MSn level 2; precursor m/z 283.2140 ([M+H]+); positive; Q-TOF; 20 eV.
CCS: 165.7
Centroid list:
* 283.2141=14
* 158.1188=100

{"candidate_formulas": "C11H27FN4O3 (0.0 ppm), C14H26N4O2 (+4.1 ppm), C9H24F2N8 (-8.8 ppm); 4 CHNOPSFCl formulas within 10 ppm", "formula": "C14H26N4O2", "precursor_ion": "C14H27N4O2+", "fragments": "158.1188 C8H16NO2+", "smiles": "O(C)CC1CC(OC)CN1Cc1nnc(C)n1CCC"}
